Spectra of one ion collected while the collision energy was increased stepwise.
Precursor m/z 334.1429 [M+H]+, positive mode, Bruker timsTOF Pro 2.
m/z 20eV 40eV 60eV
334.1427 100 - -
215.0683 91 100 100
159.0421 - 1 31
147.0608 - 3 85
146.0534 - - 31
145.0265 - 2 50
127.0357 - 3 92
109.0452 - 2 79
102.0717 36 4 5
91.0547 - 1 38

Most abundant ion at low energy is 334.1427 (C16H20F4NO2+); at high energy it is 215.0683 (C11H10F3O+).
fragments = 215.0683 C11H10F3O+; 147.0608 C10H8F+; 102.0717 C5H9FN+
formula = C16H19F4NO2
smiles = CC(C)(c1ccc(C(=O)N2CC(F)CC2CO)cc1)C(F)(F)F
